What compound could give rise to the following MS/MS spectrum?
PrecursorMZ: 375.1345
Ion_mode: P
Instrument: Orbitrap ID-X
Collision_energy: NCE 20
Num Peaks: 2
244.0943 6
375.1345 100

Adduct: [M+H]+
Formula: C17H21F3N2O2S
Smiles: C1CN(C(=O)C2CN(Cc3ccccc3C(F)(F)F)CCO2)CCS1
